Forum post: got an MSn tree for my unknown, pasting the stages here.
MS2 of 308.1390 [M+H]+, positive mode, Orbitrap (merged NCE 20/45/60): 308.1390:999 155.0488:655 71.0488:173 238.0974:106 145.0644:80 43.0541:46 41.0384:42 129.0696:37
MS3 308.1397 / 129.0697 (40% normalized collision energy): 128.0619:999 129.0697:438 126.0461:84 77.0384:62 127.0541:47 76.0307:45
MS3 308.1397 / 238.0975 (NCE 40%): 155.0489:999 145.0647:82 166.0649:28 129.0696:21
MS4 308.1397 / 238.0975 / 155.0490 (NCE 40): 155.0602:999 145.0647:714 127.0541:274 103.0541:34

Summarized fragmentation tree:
C18H18N3O2+, minus C8H9N3O2 gives C10H9+
C18H18N3O2+, minus C4H6O gives C14H12N3O+, minus C3H5N3 gives C11H7O+
formula	C18H17N3O2
smiles	c1(C(=O)Nc2cnn(C3CCOC3)c2)cccc2ccccc12
